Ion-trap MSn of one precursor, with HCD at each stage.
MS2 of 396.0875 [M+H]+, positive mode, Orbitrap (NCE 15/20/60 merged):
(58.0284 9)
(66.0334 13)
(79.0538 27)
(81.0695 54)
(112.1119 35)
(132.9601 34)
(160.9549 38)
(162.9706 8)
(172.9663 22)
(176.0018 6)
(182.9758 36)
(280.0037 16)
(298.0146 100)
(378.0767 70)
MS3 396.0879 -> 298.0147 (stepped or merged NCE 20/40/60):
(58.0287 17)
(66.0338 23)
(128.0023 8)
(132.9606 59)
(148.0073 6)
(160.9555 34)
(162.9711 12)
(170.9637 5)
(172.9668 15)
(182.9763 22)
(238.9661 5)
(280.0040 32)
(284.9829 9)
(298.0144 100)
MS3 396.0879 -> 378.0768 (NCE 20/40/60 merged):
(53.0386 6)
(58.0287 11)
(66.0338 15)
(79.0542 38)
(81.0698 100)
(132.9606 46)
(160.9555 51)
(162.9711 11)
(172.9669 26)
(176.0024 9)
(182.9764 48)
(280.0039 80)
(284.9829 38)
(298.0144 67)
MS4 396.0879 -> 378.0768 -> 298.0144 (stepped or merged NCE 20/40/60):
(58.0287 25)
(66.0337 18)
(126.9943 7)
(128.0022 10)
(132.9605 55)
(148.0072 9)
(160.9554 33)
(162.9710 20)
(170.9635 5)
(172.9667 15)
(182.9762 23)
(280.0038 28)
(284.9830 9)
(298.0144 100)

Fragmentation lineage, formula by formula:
C18H20Cl2N3O3+ -(C6H10O)-> C12H10Cl2N3O2+
C18H20Cl2N3O3+ -(H2O)-> C18H18Cl2N3O2+ -(C6H8)-> C12H10Cl2N3O2+
{"formula": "C18H19Cl2N3O3", "smiles": "CN(CC1(O)CCCC1)C(=O)c1ccc(Oc2cccc(Cl)c2Cl)nn1"}
